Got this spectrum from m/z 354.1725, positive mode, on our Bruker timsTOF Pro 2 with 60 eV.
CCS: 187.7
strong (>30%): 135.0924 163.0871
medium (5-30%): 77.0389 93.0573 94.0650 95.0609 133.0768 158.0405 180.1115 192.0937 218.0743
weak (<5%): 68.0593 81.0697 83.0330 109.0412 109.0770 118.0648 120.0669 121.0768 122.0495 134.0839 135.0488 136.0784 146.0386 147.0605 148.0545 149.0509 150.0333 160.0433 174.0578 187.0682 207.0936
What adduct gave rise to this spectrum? [M+H]+
Give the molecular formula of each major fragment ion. 192.0937 C10H11FN3+, 163.0871 C9H11N2O+, 95.0609 C5H7N2+, 94.0650 C6H8N+, 77.0389 C6H5+
Signature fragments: 77.0389 = phenyl
Proposed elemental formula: C19H20FN5O
How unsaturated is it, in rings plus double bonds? 12
Putative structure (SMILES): c1cc(-c2c(C)n[nH]c2NC(=O)C2CCn3c(cnc3C)C2)ccc1F
